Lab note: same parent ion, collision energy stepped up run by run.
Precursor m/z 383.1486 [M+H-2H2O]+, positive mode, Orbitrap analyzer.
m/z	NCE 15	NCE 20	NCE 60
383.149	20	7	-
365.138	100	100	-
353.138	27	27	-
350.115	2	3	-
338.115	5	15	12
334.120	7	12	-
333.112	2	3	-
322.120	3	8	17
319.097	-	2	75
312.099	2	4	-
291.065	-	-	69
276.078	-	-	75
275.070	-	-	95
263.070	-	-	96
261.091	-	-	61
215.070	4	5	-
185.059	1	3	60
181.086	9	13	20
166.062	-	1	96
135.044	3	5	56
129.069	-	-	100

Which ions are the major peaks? 365.138 C22H21O5+; 353.138 C21H21O5+; 338.115 C20H18O5+; 334.120 C21H18O4+; 322.120 C20H18O4+; 319.097 C20H15O4+; 291.065 C18H11O4+; 276.078 C18H12O3+. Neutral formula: C22H26O8. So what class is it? Lignans, neolignans and related compounds > Aryltetralin lignans. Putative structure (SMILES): COc1cc(C2c3cc4c(cc3C(O)C(CO)C2CO)OCO4)cc(OC)c1OC. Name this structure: Picropodophyllol.
